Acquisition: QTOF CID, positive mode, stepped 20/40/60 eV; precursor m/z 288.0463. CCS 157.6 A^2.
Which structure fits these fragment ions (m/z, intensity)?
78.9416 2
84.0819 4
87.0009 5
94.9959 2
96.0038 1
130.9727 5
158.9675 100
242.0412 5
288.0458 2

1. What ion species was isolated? [M+H]+
2. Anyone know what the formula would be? C12H14ClNO3S
3. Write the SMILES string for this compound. Clc1c(C)csc1C(=O)N1CCCCC1C(=O)O
4. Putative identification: 1-(3-chloro-4-methylthiophene-2-carbonyl)piperidine-2-carboxylic acid
